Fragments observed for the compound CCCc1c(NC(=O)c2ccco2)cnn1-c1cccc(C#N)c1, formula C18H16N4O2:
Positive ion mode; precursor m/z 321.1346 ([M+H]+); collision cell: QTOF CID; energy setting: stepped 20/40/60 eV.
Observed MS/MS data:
m/z 95.0132; 77 "C5H3O2+" / 102.0344; 4 "C7H4N+" / 129.0451; 8 / 171.0919; 12 / 194.0720; 3 "C12H8N3+" / 210.1029; 12 "C13H12N3+" / 211.1015; 3 / 321.1352; 100 "C18H17N4O2+"
